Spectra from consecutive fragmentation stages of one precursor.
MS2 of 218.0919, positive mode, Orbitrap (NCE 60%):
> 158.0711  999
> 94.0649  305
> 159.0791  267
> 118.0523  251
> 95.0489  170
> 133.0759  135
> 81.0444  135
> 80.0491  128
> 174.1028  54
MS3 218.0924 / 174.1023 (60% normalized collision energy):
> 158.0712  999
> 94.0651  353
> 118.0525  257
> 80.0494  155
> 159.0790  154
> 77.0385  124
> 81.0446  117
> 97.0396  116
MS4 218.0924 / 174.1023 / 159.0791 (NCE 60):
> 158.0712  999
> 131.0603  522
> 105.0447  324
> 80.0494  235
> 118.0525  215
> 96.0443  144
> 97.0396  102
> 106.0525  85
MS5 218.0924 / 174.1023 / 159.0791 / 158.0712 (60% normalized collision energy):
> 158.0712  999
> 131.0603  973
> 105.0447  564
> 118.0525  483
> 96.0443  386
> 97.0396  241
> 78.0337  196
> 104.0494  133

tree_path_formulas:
C11H12N3O2+, minus CO2 gives C10H12N3+, minus CH3 gives C9H9N3+, minus H gives C9H8N3+
ADDUCT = [M+H]+
FORMULA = C11H11N3O2
NAME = 2,5-dimethyl-1-(pyrimidin-2-yl)-1H-pyrrole-3-carboxylic acid
SMILES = Cc1cc(C(=O)O)c(C)n1-c1ncccn1
